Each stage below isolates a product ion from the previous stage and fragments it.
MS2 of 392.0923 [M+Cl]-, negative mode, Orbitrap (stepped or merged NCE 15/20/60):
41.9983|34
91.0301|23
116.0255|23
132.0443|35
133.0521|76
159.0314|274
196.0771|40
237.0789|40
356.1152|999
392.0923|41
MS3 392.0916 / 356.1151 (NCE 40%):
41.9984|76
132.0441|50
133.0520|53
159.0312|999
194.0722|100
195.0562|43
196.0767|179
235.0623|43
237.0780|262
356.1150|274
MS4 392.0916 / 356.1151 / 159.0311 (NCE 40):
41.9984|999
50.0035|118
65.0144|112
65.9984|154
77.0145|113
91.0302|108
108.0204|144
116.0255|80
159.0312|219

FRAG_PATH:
C20H15ClN5O2-, minus ClH gives C20H14N5O2-, minus C13H11NO gives C7H3N4O-
- what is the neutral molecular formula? C20H15N5O2
- SMILES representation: O=C(Nc1ccccc1)c1cccc(C(=O)Nc2ccc3nncn3c2)c1
